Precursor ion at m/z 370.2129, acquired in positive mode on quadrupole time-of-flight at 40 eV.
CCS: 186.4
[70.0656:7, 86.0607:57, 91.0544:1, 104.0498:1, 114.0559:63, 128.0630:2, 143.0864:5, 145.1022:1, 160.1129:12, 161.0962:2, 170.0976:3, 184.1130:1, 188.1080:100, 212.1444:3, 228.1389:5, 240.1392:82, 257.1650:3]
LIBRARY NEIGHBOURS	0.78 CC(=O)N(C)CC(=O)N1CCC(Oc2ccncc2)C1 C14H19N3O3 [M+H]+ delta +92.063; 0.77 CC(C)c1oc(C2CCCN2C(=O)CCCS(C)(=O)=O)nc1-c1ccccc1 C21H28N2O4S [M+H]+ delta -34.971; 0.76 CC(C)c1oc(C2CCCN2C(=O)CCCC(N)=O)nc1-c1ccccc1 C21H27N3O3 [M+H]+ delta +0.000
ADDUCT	[M+H]+
NEUTRAL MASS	369.2052
FORMULA	C21H27N3O3
DIAGNOSTIC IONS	70.0656 = pyrrolinium (proline/pyrrolidine immonium)
SMILES	CC(=O)N(C)CC(=O)N1CCCC1c1nc(-c2ccccc2)c(C(C)C)o1
